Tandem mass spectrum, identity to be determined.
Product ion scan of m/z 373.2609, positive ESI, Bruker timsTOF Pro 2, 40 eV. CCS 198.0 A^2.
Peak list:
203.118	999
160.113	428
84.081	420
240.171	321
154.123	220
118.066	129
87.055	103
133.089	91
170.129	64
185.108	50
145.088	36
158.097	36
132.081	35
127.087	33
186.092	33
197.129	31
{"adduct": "[M+H]+", "formula": "C21H32N4O2", "smiles": "CC(C)C(=O)N1CCC(NC(=O)NCCN2c3ccccc3CC2C)CC1", "name": "3-[2-(2-methyl-2,3-dihydro-1H-indol-1-yl)ethyl]-1-[1-(2-methylpropanoyl)piperidin-4-yl]urea"}
